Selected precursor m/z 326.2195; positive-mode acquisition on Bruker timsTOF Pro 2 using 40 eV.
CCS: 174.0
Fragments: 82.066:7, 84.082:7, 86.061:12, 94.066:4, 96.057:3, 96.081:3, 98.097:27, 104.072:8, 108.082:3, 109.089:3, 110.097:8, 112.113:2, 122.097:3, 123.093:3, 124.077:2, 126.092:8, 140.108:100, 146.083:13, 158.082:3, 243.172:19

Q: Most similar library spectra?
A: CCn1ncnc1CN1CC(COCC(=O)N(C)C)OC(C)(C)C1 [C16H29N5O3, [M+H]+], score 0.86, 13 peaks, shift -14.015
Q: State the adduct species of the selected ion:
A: [M+H]+
Q: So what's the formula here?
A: C15H27N5O3
Q: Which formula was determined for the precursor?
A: C15H28N5O3+
Q: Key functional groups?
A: amide; tertiary amine; morpholine
Q: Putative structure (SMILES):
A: CN(C)C(=O)COCC1CN(Cc2cnnn2C)CC(C)(C)O1
